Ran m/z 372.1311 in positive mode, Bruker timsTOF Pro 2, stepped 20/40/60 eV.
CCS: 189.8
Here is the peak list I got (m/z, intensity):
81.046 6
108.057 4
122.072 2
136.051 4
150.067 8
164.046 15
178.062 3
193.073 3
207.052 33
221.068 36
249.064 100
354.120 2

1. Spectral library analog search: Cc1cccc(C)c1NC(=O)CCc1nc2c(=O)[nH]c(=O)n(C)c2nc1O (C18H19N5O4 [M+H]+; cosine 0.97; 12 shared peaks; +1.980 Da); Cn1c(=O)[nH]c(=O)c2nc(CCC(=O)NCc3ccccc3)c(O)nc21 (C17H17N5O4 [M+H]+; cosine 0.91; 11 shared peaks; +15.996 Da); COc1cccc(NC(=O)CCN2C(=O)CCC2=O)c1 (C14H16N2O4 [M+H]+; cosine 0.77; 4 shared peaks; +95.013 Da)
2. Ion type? [M+H]+
3. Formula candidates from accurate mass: C17H17N5O5 (+2.3 ppm), C9H21F4N5O4S (-3.3 ppm), C10H22FN7O3S2 (+7.7 ppm); 96 CHNOPSFCl formulas within 10 ppm
4. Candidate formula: C17H17N5O5
5. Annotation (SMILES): COc1ccccc1NC(=O)CCc1nc2c(=O)[nH]c(=O)n(C)c2nc1O
